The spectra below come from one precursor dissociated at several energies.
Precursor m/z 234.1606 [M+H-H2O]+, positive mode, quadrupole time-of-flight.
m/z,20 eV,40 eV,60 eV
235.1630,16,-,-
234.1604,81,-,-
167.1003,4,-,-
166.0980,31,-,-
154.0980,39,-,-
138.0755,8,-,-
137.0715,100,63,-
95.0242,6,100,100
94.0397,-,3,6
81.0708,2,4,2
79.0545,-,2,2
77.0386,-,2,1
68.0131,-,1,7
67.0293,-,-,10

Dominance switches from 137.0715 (C7H9N2O+) to 95.0242 (C4H3N2O+) across the collision energy range.
Fragments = 166.0980 C8H12N3O+, 154.0980 C7H12N3O+, 137.0715 C7H9N2O+, 95.0242 C4H3N2O+, 67.0293 C3H3N2+
Formula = C13H21N3O2
Smiles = C1(O)CCCC1CNC(=O)c1cn(C(C)C)cn1
